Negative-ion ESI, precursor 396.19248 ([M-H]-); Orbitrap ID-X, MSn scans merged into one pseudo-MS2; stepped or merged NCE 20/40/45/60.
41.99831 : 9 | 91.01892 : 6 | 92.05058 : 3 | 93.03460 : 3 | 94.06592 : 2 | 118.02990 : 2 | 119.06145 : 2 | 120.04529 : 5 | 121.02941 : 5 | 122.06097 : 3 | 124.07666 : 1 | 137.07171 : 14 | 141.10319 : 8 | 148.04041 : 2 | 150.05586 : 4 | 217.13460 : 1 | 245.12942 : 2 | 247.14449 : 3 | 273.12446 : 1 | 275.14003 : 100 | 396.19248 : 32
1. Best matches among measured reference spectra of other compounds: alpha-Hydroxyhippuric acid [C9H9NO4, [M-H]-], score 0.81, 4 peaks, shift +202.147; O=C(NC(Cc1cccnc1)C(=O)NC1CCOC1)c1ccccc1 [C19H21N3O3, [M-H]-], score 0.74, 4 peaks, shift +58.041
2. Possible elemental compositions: C22H27N3O4 (-1.0 ppm), C17H36ClN3OS2 (+2.3 ppm), C15H24FN9O3 (+2.9 ppm), C12H28ClF4N7O (+4.4 ppm), C15H32N3O7P (+5.0 ppm); 36 CHNOPSFCl formulas within 5 ppm
3. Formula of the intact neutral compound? C22H27N3O4
4. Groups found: amide, benzene ring, piperidine
5. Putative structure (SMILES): Cc1cc(C)c(C(=O)N2CCC(CC(=O)NCc3ccc4c(c3)OCO4)CC2)[nH]1
6. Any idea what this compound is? N-[(2H-1,3-BENZODIOXOL-5-YL)METHYL]-2-[1-(3,5-DIMETHYL-1H-PYRROLE-2-CARBONYL)PIPERIDIN-4-YL]ACETAMIDE
